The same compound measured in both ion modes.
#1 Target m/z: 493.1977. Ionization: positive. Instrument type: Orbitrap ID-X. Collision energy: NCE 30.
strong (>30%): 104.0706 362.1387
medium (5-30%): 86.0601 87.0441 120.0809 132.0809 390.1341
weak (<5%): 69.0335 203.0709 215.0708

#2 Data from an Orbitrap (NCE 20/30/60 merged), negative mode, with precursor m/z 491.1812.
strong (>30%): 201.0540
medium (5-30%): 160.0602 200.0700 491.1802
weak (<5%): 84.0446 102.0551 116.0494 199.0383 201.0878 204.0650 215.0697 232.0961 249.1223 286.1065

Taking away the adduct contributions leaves 492.1904 from 493.1977 as [M+H]+; 492.1885 from 491.1812 as [M-H]-.
Question: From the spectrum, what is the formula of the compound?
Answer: C27H28N2O7
Question: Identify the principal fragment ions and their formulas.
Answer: from the [M-H]- precursor, 204.0650 C11H10NO3-, 201.0540 C12H9O3-, 200.0700 C12H10NO2-
Question: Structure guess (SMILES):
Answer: O=C(O)CCCNC(=O)C(Cc1ccccc1)NC(=O)COc1ccc2c3c(c(=O)oc2c1)CCC3
